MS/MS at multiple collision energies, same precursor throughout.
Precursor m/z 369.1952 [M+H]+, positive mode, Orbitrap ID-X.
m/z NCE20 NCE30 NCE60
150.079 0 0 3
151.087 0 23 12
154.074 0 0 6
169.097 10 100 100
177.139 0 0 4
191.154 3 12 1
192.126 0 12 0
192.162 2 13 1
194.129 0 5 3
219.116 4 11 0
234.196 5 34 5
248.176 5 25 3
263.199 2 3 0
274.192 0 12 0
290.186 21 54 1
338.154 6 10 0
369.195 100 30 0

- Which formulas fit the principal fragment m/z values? 290.186 C16H24N3O2+; 274.192 C16H24N3O+; 248.176 C14H22N3O+; 234.196 C14H24N3+; 219.116 C9H19N2O2S+; 192.126 C11H16N2O+; 151.087 C8H11N2O+
- Give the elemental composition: C17H28N4O3S
- What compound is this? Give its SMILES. CN=S1(=O)CCC2(CC1)CN(C(=O)c1nc[nH]c1C(C)(C)C)CCO2
